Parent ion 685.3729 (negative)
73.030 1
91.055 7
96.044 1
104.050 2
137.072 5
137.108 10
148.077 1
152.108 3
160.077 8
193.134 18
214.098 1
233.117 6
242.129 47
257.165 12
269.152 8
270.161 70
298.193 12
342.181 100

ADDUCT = [2M-H]-
FORMULA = C19H25N3O3
FRAGMENTS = 342.181 C19H24N3O3-, 298.193 C18H24N3O-, 270.161 C16H20N3O-, 242.129 C14H16N3O-, 193.134 C11H17N2O-, 160.077 C10H10NO-, 137.108 C8H13N2-, 91.055 C7H7-
SMILES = Cc1nn(C(C)(C)C)cc1C(=O)N(Cc1ccccc1)C(C)C(=O)O
NAME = 2-[N-benzyl-1-(1-tert-butyl-3-methyl-1H-pyrazol-4-yl)formamido]propanoic acid
INSTRUMENT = Bruker timsTOF Pro 2
COLLISION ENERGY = 60 eV
CCS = 268.7
